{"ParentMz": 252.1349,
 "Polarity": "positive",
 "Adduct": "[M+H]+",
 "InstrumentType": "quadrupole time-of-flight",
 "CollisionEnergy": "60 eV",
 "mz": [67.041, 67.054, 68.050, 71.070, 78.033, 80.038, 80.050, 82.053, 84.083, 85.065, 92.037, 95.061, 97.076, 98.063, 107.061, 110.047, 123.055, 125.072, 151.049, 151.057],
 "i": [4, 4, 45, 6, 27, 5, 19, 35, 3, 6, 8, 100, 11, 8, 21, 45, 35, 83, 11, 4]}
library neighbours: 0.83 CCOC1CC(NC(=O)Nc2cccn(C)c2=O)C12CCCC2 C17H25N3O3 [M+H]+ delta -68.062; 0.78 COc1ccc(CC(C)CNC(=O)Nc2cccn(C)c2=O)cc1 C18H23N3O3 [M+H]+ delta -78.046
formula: C12H17N3O3
fragments: 125.072 C6H9N2O+; 110.047 C5H6N2O+; 95.061 C5H7N2+; 82.053 C4H6N2+; 68.050 C4H6N+
groups: urea, pyridine
smiles: C1COC(CNC(=O)Nc2cccn(C)c2=O)C1
name: 1-(1-methyl-2-oxo-1,2-dihydropyridin-3-yl)-3-[(oxolan-2-yl)methyl]urea
